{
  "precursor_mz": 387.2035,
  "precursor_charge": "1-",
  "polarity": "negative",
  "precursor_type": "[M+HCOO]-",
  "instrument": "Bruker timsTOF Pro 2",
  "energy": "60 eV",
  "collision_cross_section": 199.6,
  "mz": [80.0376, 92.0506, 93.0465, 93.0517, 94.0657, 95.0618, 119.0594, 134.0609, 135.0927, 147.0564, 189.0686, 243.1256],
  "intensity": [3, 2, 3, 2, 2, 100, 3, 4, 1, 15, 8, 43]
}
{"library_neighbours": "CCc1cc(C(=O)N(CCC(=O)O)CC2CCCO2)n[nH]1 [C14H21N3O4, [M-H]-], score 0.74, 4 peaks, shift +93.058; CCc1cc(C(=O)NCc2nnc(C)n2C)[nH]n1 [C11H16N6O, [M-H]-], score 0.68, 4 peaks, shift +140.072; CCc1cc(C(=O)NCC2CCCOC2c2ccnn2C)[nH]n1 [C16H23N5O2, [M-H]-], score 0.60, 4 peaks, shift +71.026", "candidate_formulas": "C19H34OS2 (+0.6 ppm), C19H26N4O2 (-0.8 ppm), C14H27ClN8 (+1.7 ppm), C14H32ClFN4S (+9.6 ppm); 32 CHNOPSFCl formulas within 10 ppm", "formula": "C19H26N4O2", "fragments": "243.1256 C13H15N4O-, 147.0564 C8H7N2O-, 95.0618 C5H7N2-", "smiles": "CCc1c(C(=O)NCc2cccc(NC(C)=O)c2)cnn1C(C)(C)C"}
